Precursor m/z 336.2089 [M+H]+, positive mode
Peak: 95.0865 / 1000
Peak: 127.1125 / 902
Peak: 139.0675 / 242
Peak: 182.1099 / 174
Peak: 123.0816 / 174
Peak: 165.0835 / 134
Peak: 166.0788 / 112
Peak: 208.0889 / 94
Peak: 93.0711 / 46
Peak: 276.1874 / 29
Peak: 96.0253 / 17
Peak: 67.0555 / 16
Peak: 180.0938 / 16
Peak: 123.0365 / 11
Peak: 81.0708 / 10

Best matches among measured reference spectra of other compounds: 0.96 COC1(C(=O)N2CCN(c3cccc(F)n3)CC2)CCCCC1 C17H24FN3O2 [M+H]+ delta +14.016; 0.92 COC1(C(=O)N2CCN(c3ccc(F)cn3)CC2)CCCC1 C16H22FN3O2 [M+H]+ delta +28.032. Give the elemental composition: C18H26FN3O2. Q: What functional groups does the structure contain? amide, methoxy, pyridine, piperazine, aryl fluoride. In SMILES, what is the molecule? Fc1cccc(N2CCN(C(=O)C3(OC)CCCCCC3)CC2)n1. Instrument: Bruker timsTOF Pro 2. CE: 40 eV. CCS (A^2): 179.6.
